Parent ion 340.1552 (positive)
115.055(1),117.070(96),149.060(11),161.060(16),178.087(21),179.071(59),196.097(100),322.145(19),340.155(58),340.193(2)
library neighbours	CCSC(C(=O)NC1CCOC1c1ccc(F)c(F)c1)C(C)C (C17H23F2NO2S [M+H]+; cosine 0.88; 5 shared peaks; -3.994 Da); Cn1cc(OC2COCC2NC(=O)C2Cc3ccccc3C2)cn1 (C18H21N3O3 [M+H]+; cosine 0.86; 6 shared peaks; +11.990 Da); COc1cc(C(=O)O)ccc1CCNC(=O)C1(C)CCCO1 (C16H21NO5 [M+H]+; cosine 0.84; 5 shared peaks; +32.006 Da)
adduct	[M+H]+
neutral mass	339.1471
candidate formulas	C21H17N5 (-1.4 ppm), C20H21NO4 (+2.6 ppm), C13H18FN7O3 (+7.1 ppm), C9H22F4N5O2P (+9.4 ppm), C18H20F3NO2 (+9.8 ppm); 47 CHNOPSFCl formulas within 10 ppm
formula	C20H21NO4
fragments	322.145 C20H20NO3+, 196.097 C10H14NO3+, 179.071 C10H11O3+, 178.087 C10H12NO2+, 117.070 C9H9+
rdbe	11
smiles	c1ccc2c(c1)CCC2C(=O)NCCc1ccc(C(=O)O)cc1OC
name	4-{2-[(2,3-dihydro-1H-inden-1-yl)formamido]ethyl}-3-methoxybenzoic acid
instrument	Bruker timsTOF Pro 2
collision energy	20 eV
ccs	182.4
